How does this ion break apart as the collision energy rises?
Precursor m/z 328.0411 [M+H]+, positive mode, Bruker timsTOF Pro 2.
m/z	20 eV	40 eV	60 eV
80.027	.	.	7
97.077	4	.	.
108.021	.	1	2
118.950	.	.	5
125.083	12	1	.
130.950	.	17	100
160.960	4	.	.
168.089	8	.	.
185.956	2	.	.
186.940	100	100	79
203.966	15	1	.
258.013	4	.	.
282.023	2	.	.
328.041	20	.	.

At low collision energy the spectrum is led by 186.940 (C6H4BrO2+); at high energy, 130.950 (C4H4Br+) takes over.
fragments	203.966 C6H7BrNO2+, 186.940 C6H4BrO2+, 130.950 C4H4Br+, 125.083 C5H9N4+
formula	C11H14BrN5O2
name	5-bromo-3-methyl-N-[1-(1H-1,2,3,4-tetrazol-5-yl)butyl]furan-2-carboxamide
smiles	CCCC(NC(=O)c1oc(Br)cc1C)c1nnn[nH]1
